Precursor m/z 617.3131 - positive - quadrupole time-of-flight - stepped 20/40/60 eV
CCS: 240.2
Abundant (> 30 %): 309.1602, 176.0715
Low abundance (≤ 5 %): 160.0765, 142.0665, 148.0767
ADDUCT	[2M+H]+
FORMULA	C19H20N2O2
FRAGMENTS	309.1602 C19H21N2O2+, 176.0715 C10H10NO2+, 160.0765 C10H10NO+
GROUPS	amide, benzene ring
SMILES	CC(=O)Nc1cc(C(=O)N2CCc3ccccc3C2)ccc1C
